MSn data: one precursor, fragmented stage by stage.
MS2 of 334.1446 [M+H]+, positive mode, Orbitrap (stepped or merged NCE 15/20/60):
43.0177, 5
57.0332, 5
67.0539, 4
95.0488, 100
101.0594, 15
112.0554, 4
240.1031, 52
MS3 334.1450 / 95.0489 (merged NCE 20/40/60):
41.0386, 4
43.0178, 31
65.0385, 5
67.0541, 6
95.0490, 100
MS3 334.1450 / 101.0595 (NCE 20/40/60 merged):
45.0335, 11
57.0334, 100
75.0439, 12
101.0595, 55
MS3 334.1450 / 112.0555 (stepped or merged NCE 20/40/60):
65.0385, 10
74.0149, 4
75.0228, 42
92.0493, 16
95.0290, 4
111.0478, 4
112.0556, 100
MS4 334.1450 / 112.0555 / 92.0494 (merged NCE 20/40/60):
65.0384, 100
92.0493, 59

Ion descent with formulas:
C18H21FNO4+, minus C12H14FNO3 gives C6H7O+
C18H21FNO4+, minus C13H12FNO2 gives C5H9O2+
C18H21FNO4+, minus C12H14O4 gives C6H7FN+, minus FH gives C6H6N+
1. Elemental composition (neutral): C18H20FNO4
2. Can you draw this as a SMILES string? CC1OCCOC1C(=O)N(Cc1ccc(C)o1)c1ccc(F)cc1
